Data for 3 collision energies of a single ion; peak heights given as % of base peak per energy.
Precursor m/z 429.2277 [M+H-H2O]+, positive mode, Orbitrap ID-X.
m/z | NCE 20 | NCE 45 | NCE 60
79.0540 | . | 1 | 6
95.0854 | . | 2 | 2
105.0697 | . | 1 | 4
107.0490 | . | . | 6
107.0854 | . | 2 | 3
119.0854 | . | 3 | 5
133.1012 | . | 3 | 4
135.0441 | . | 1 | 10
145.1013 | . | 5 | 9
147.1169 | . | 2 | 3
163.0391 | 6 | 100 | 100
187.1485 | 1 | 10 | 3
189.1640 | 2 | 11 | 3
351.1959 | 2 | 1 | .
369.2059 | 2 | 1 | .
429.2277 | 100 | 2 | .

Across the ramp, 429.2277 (C25H33O6+) is the base peak at the low end and 163.0391 (C9H7O3+) at the high end.
FRAGMENTS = 189.1640 C14H21+, 163.0391 C9H7O3+, 135.0441 C8H7O2+
FORMULA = C25H34O7
SMILES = CC(=O)OC1C(O)CC2(C)C(CCC(C)C23Cc2c(O)cc(CO)c(C=O)c2O3)C1(C)C
MAIN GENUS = Stachybotrys
